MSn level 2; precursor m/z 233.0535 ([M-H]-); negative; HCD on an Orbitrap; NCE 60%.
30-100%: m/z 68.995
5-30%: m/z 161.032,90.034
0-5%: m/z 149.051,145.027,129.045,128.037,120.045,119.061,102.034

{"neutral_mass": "234.0616", "precursor_ion": "C9H8F3N2O2-", "fragments": "161.032 C6H4F3N2-; 149.051 C8H6FN2-; 129.045 C8H5N2-; 128.037 C8H4N2-; 119.061 C7H7N2-; 102.034 C7H4N-; 90.034 C6H4N-; 68.995 CF3-", "formula": "C9H9F3N2O2", "rdbe": "5", "groups": "carboxylic acid; pyrazole; trifluoromethyl", "smiles": "O=C(O)Cn1nc(C(F)(F)F)c2c1CCC2"}
